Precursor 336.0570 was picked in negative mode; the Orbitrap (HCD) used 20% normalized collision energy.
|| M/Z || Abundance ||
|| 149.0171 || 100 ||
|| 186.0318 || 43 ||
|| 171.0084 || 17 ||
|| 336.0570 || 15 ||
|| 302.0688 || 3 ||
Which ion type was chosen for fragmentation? [M-H]-. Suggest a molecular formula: C15H16ClN3O2S. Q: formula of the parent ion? C15H15ClN3O2S-. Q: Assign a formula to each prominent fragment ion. 186.0318 C8H9ClNO2-. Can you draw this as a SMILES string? COc1cc(NC(=S)NCc2cccnc2)c(OC)cc1Cl.
